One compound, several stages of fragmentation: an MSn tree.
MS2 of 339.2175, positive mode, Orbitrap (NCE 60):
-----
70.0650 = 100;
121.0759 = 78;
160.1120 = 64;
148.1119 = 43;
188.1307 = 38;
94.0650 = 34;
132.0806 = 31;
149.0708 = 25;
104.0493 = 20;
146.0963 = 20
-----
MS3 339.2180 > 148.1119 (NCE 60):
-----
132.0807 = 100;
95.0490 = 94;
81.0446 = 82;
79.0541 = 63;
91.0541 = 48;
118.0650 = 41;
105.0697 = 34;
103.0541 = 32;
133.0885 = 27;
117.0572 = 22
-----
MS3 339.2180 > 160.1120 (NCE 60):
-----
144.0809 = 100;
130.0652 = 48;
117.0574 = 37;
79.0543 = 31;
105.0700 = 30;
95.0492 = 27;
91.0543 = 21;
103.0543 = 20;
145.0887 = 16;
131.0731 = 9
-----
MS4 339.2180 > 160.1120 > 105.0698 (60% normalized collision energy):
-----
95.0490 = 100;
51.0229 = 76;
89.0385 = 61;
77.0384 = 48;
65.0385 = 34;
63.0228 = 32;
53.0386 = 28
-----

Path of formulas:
C20H27N4O+ -(C10H13N3O)-> C10H14N+
C20H27N4O+ -(C9H13N3O)-> C11H14N+ -(C3H5N)-> C8H9+
Ion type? [M+H]+. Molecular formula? C20H26N4O. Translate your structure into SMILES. Cc1cccc(N2CCN(C(=O)C3CCc4cncn4C3)CC2)c1C. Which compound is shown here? 1-(2,3-dimethylphenyl)-4-{5H,6H,7H,8H-imidazo[1,5-a]pyridine-6-carbonyl}piperazine.
